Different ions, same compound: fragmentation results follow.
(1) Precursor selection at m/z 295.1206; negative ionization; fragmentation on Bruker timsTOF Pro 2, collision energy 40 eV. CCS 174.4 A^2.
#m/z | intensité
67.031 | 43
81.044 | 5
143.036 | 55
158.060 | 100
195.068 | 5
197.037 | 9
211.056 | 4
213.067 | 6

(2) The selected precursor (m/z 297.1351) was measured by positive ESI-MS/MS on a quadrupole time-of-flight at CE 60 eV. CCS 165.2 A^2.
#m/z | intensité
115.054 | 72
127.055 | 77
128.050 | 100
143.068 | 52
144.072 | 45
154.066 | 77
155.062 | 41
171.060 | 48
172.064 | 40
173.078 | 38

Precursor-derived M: 296.1279 from 295.1206 as [M-H]-; 296.1278 from 297.1351 as [M+H]+.
1. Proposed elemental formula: C16H16N4O2
2. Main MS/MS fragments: from the [M-H]- precursor, 213.067 C12H9N2O2-, 197.037 C11H5N2O2-, 158.060 C10H8NO-, 81.044 C4H5N2-, 67.031 C3H3N2-
3. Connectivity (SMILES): COc1cc(CNC(=O)Cn2cccn2)c2ccccc2n1
